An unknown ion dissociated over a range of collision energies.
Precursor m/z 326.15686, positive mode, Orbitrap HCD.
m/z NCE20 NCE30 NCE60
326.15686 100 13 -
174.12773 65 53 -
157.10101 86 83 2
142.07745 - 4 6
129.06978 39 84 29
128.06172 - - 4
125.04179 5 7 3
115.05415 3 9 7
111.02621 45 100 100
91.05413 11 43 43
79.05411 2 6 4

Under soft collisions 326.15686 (C20H24NOS+) leads; under hard collisions 111.02621 (C6H7S+) leads.
Q: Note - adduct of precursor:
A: [M+H]+
Q: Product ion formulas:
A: 174.12773 C12H16N+; 157.10101 C12H13+; 129.06978 C10H9+; 111.02621 C6H7S+; 91.05413 C7H7+
Q: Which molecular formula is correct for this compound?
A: C20H23NOS
Q: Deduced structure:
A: Cc1ccsc1CCC(=O)N1CC2(CC(c3ccccc3)C2)C1
Q: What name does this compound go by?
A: 3-(3-methylthiophen-2-yl)-1-{6-phenyl-2-azaspiro[3.3]heptan-2-yl}propan-1-one
